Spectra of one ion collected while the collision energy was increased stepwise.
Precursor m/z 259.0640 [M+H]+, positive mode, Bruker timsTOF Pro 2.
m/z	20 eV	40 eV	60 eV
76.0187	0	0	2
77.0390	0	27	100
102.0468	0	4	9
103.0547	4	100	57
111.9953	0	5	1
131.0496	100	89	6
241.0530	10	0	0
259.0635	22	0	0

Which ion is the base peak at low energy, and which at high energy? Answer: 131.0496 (C9H7O+) and 77.0390 (C6H5+), respectively.
Label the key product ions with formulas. 131.0496 C9H7O+, 103.0547 C8H7+, 77.0390 C6H5+. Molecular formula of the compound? C14H11ClN2O. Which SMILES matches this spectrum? C=Cc1ccc(C(=O)Nc2ncccc2Cl)cc1. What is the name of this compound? N-(3-chloropyridin-2-yl)-4-ethenylbenzamide.
